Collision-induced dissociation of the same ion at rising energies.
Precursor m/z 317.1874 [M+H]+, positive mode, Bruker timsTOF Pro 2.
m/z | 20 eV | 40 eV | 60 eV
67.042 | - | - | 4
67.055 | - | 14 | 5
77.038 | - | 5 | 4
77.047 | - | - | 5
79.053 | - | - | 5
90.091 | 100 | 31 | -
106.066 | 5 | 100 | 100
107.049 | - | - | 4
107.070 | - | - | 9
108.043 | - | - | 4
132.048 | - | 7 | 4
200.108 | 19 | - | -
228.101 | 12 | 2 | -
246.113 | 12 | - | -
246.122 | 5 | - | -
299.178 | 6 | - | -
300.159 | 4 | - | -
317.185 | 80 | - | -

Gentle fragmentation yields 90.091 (C4H12NO+) as the main ion, while stronger fragmentation makes 106.066 (C7H8N+) the main ion.
fragments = 246.113 C14H16NO3+, 228.101 C14H14NO2+, 200.108 C13H14NO+, 106.066 C7H8N+, 90.091 C4H12NO+, 67.055 C5H7+
formula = C18H24N2O3
smiles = CCC(CO)NC(=O)Cc1ccc(NC(=O)C2CC=CC2)cc1
name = N-(4-{[(1-hydroxybutan-2-yl)carbamoyl]methyl}phenyl)cyclopent-3-ene-1-carboxamide
